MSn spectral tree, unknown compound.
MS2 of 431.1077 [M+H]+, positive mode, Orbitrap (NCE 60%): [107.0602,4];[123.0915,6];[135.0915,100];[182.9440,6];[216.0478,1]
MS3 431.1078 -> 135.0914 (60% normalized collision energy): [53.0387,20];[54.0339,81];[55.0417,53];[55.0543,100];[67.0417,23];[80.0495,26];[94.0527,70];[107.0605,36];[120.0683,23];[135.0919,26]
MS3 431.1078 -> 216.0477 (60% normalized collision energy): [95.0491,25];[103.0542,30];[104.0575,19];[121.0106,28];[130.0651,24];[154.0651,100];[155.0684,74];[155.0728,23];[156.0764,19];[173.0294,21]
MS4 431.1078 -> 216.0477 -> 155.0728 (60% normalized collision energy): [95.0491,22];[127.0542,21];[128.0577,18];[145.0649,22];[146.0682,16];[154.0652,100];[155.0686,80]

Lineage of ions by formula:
C20H24BrN4O2+ -(C12H13BrN2O2)-> C8H11N2+
Deduce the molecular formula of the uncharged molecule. C20H23BrN4O2. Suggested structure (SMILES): O=C(NCc1cnc2n1CCCC2)C1CCCN1C(=O)c1ccc(Br)cc1.
